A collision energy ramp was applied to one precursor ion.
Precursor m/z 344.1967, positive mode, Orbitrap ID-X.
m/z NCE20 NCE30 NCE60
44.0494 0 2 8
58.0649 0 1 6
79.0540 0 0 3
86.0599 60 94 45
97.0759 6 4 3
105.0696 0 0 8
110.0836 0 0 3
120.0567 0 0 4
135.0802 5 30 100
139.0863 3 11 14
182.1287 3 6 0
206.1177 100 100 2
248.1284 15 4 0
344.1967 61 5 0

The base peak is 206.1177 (C12H16NO2+) when the collision energy is low and 135.0802 (C9H11O+) when it is high.
ADDUCT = [M+H]+
FRAGMENTS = 248.1284 C14H18NO3+, 206.1177 C12H16NO2+, 139.0863 C7H11N2O+, 135.0802 C9H11O+, 86.0599 C4H8NO+
FORMULA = C19H25N3O3
SMILES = COc1cc(CC(=O)N2CCOCC2c2c(C)n[nH]c2C)ccc1C
